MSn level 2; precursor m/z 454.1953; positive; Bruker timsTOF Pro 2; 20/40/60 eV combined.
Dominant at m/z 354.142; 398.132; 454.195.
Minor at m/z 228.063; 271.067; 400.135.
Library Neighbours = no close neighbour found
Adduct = [M+Na]+
Neutral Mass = 431.2056
Candidate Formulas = C15H35ClN5O5P (-0.8 ppm), C22H29N3O6 (+1.0 ppm), C22H30ClN5O2 (-6.3 ppm); 112 CHNOPSFCl formulas within 10 ppm
Formula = C22H29N3O6
Fragments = 398.132 C18H21N3NaO6+, 354.142 C17H21N3NaO4+
Groups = amide; methoxy; carbamate; benzene ring; piperidine
Smiles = COc1ccc(OC)c(-c2cc(C(=O)NC3CCCN(C(=O)OC(C)(C)C)C3)no2)c1
